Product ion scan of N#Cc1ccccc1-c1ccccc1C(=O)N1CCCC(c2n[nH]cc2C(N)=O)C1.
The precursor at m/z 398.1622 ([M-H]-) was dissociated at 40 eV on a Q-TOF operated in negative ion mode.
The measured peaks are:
(81.0453 6) C4H5N2-
(102.0346 2) C7H4N-
(106.0405 3) C5H4N3-
(110.0372 3) C4H4N3O-
(121.0778 6) C7H9N2-
(124.0509 4) C5H6N3O-
(136.0520 7) C6H6N3O-
(150.1030 45) C8H12N3-
(164.0824 38) C8H10N3O-
(176.0829 18) C9H10N3O-
(193.1093 65) C9H13N4O-
(194.0611 61) C13H8NO-
(205.0538 37)
(355.1565 3) C22H19N4O-
(380.1522 12) C23H18N5O-
(398.1619 100) C23H20N5O2-
Ion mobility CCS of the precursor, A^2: 218.0
